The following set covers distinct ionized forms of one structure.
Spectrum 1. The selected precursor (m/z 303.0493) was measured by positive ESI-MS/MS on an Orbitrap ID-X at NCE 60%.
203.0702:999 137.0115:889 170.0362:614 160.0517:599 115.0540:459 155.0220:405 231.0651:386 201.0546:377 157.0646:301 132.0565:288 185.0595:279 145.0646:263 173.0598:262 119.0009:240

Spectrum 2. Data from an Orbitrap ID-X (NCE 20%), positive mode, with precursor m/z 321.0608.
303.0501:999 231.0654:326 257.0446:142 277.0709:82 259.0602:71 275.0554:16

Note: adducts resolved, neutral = 320.0526 from 303.0493 as [M+H-H2O]+; 320.0535 from 321.0608 as [M+H]+.
Question: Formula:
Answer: C15H12O8
Question: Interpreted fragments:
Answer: from the [M+H-H2O]+ precursor, 231.0651 C13H11O4+, 203.0702 C12H11O3+, 201.0546 C12H9O3+, 185.0595 C12H9O2+
Question: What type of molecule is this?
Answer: Benzoic acids and derivatives
Question: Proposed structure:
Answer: COc1cc(O)c(C(=O)O)c(-c2c(C)cc(C(=O)O)oc2=O)c1
Question: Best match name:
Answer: alternarian acid
